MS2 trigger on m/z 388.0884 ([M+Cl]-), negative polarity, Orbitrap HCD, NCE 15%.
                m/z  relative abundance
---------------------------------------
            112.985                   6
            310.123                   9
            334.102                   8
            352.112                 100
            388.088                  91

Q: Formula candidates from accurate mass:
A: C11H23N5O4S2 (-0.4 ppm), C16H17F2N3O4 (+0.8 ppm), C11H20F5N3O2S (-1.8 ppm), C13H21ClF5NO2 (+2.6 ppm), C10H21FN7O2PS (-2.6 ppm); 42 CHNOPSFCl formulas within 5 ppm
Q: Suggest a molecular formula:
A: C16H17F2N3O4
Q: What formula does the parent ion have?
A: C16H17ClF2N3O4-
Q: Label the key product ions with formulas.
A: 352.112 C16H16F2N3O4-; 334.102 C16H14F2N3O3-
Q: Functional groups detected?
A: amide; lactam; benzene ring
Q: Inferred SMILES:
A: C1(=O)N(CC(=O)NC2(C(N)=O)CCCC2)c2ccccc2OC1(F)F
